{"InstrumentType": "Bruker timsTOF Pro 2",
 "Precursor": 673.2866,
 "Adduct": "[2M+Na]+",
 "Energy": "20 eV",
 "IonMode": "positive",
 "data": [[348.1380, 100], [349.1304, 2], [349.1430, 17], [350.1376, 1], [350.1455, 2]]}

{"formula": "C17H21F2NO3"}
